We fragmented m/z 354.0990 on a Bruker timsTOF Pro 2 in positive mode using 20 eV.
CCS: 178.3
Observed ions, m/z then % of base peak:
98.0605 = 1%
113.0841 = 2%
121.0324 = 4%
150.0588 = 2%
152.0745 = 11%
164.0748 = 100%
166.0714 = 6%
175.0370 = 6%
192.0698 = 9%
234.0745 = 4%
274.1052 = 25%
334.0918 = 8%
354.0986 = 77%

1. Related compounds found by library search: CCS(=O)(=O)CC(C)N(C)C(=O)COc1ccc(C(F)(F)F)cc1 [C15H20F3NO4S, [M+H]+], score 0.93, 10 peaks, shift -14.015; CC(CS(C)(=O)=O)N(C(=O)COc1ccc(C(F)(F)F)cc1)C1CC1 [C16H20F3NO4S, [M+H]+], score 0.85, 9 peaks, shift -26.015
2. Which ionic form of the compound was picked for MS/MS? [M+H]+
3. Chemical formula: C14H18F3NO4S
4. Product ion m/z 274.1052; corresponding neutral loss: CH4O2S
5. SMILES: CC(CS(C)(=O)=O)N(C)C(=O)COc1ccc(C(F)(F)F)cc1
